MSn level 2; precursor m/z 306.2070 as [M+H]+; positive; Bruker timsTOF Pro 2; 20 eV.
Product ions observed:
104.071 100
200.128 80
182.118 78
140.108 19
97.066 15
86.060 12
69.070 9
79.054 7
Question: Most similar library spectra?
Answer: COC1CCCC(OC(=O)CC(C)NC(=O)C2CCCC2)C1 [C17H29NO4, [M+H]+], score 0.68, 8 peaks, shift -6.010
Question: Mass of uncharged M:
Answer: 305.1991
Question: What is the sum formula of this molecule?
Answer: C18H27NO3
Question: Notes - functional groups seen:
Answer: ester; amide; alkyne
Question: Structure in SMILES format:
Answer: C#CCC1(COC(=O)CC(C)NC(=O)C2CCCC2)CCC1
